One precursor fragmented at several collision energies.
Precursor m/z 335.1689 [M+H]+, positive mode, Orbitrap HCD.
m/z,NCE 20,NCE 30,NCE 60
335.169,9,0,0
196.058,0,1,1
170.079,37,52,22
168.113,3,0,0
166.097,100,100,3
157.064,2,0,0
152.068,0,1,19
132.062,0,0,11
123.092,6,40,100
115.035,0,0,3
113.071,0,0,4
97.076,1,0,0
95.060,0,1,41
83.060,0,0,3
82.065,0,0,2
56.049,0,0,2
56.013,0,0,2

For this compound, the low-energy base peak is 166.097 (C8H12N3O+) and the high-energy base peak is 123.092 (C7H11N2+).
Q: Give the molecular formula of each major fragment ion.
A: 170.079 C6H11F3NO+; 166.097 C8H12N3O+; 152.068 C6H9F3N+; 132.062 C6H8F2N+; 123.092 C7H11N2+; 95.060 C5H7N2+
Q: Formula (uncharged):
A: C14H21F3N4O2
Q: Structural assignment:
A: Cc1cc(CC(C)NC(=O)N2CCC(O)(C(F)(F)F)CC2)n[nH]1
